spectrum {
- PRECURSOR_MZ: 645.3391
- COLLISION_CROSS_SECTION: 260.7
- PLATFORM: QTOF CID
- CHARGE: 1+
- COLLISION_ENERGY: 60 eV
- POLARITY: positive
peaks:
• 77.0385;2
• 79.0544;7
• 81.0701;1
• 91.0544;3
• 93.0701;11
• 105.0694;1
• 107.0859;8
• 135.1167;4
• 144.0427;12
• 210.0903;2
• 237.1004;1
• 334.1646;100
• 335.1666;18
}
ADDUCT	[2M+Na]+
FORMULA	C17H21N5O
FRAGMENTS	334.1646 C17H21N5NaO+; 144.0427 C7H7NNaO+; 79.0544 C6H7+
SMILES	C=C(C)Cn1nnc(C2(NC(=O)c3ccccc3)CCCC2)n1
